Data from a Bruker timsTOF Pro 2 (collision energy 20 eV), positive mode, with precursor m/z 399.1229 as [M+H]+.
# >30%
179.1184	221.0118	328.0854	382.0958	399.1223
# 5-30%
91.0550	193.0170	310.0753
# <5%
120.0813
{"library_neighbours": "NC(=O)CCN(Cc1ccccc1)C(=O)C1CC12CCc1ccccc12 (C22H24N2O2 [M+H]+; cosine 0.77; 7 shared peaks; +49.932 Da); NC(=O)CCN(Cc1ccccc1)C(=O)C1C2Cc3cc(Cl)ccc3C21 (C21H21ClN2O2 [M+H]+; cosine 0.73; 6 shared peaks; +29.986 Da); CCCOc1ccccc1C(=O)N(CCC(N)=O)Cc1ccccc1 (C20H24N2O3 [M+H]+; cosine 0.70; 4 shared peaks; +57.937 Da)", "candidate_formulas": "C12H25F3N2O5S2 (-0.2 ppm), C20H19ClN4O3 (+2.7 ppm), C12H23ClN6O5S (+4.3 ppm), C15H20Cl2N8O (+4.8 ppm), C13H16ClFN10O2 (+6.5 ppm); 188 CHNOPSFCl formulas within 10 ppm", "formula": "C20H19ClN4O3", "fragments": "328.0854 C17H15ClN3O2+, 221.0118 C10H6ClN2O2+, 179.1184 C10H15N2O+", "groups": "amide; benzene ring; pyrimidine; aryl chloride", "smiles": "NC(=O)CCN(Cc1ccccc1)C(=O)Cn1cnc2cc(Cl)ccc2c1=O"}
